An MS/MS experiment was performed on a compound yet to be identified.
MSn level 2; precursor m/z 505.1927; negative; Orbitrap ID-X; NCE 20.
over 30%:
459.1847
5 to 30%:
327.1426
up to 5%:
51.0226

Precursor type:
[M+HCOO]-
Which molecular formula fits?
C21H32O11
Can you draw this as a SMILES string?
C1(O)C(OC(C)CCc2ccc(O)cc2)OC(COC2OCC(O)(CO)C2O)C(O)C1O
Common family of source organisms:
Betulaceae
